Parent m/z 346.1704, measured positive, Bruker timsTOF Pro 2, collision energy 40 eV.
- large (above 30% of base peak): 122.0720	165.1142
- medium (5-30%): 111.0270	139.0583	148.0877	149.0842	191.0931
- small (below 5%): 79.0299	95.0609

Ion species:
[M+H]+
What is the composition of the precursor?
C17H24N5OS+
Assign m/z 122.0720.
C6H8N3+
Anyone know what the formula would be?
C17H23N5OS
Which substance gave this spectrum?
N-[1-(5-methylthiophen-2-yl)propan-2-yl]-4-(pyrazin-2-yl)piperazine-1-carboxamide
SMILES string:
Cc1ccc(CC(C)NC(=O)N2CCN(c3cnccn3)CC2)s1
